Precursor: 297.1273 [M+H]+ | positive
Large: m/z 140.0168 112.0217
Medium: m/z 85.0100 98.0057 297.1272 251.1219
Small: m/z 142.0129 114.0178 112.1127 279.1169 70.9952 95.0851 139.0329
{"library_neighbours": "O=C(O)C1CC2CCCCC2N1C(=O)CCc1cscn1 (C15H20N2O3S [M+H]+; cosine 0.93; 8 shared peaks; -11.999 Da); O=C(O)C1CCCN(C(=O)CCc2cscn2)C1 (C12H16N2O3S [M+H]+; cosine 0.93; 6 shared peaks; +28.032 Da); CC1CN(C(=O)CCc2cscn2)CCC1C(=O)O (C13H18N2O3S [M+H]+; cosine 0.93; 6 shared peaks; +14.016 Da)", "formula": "C14H20N2O3S", "fragments": "251.1219 C13H19N2OS+; 140.0168 C6H6NOS+; 114.0178 C4H4NO3+; 112.0217 C5H6NS+; 98.0057 C4H4NS+", "smiles": "CC1CCC(NC(=O)CCc2cscn2)(C(=O)O)CC1", "instrument": "Bruker timsTOF Pro 2", "collision_energy": "stepped 20/40/60 eV", "ccs": "170.8"}
